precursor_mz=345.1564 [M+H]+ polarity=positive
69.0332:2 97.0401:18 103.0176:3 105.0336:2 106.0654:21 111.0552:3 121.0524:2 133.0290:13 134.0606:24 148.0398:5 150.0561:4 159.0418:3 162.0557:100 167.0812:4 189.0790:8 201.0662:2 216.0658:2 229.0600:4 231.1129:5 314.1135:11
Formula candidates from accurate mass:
C17H20N4O4 (+1.9 ppm), C20H19F3N2 (-2.6 ppm), C14H26F2O5S (+6.5 ppm); 61 CHNOPSFCl formulas within 10 ppm
What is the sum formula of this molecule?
C17H20N4O4
Major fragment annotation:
162.0557 C9H8NO2+, 134.0606 C8H8NO+, 106.0654 C7H8N+
Which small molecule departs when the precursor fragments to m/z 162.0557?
C8H13N3O2
Substructures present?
amide, benzene ring, pyrazole
Annotated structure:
CNC(=O)c1cccc(C(=O)NC2COCC2Oc2cnn(C)c2)c1
MS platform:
Bruker timsTOF Pro 2
Which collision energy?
40 eV
CCS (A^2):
173.8
